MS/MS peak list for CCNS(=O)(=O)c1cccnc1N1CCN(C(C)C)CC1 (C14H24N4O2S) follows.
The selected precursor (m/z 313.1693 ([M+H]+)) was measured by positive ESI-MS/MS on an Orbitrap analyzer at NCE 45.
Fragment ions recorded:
(44.049, 25.1) C2H6N+, (68.049, 13.4) C4H6N+, (86.096, 75.7) C5H12N+, (95.060, 22.9), (119.060, 100.0) C7H7N2+, (121.076, 18.3) C7H9N2+, (135.055, 19.3), (137.071, 12.4), (145.076, 29.2) C9H9N2+, (161.095, 77.1) C9H11N3+, (162.102, 20.7) C9H12N3+, (167.027, 15.1) C7H7N2OS+, (185.038, 29.3) C7H9N2O2S+, (226.065, 22.0) C9H12N3O2S+, (228.080, 75.2) C9H14N3O2S+, (313.169, 15.4) C14H25N4O2S+
